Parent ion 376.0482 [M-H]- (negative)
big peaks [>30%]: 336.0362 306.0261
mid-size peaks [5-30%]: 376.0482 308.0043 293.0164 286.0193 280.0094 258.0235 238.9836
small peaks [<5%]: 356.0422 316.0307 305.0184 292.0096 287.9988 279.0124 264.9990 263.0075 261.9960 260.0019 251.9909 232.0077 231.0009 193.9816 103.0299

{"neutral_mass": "377.0554", "candidate_formulas": "C15H12ClF4N3O2 (+0.2 ppm), C11H18Cl2FN3O6 (-0.5 ppm), C14H12N5O6P (+7.8 ppm); 153 CHNOPSFCl formulas within 10 ppm", "formula": "C15H12ClF4N3O2", "smiles": "O=C(NC(c1ccc(F)c(Cl)c1)C(F)(F)F)c1cn2c(n1)COCC2", "instrument": "Bruker timsTOF Pro 2", "collision_energy": "stepped 20/40/60 eV", "ccs": "187.2"}
